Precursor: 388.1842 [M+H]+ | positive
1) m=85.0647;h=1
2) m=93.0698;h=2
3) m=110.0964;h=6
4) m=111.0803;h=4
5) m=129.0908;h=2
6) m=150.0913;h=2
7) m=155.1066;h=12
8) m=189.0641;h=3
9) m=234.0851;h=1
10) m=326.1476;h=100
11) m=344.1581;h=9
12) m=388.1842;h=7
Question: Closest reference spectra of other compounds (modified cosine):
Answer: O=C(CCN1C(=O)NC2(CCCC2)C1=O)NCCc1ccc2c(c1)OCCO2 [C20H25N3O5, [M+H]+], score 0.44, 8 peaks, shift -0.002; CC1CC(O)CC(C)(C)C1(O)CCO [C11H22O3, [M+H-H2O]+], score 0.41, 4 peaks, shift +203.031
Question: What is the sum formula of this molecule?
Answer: C18H24F3N3O3
Question: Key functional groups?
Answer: amide; piperidine; pyrazole; trifluoromethyl
Question: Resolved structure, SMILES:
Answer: CC1(C2CCCN(C(=O)Cn3nc(C(F)(F)F)c4c3CCC4)C2)OCCO1
Question: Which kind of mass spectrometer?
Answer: Orbitrap ID-X
Question: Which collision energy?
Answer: NCE 20%
